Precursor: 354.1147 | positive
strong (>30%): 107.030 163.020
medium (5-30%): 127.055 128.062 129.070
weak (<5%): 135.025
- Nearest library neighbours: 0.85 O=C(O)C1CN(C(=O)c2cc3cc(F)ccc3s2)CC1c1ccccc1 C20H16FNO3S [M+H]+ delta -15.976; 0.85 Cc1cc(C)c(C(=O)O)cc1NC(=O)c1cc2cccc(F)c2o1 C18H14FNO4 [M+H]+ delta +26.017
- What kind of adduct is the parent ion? [M+H]+
- Best-fit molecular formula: C20H16FNO4
- Which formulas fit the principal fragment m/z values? 163.020 C9H4FO2+, 135.025 C8H4FO+, 129.070 C10H9+, 128.062 C10H8+, 127.055 C10H7+, 107.030 C7H4F+
- RDBE: 13
- Predicted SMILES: O=C(O)C1CN(C(=O)c2cc3cccc(F)c3o2)CC1c1ccccc1
- MS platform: Bruker timsTOF Pro 2
- Which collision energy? 60 eV
- Collision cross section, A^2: 183.4
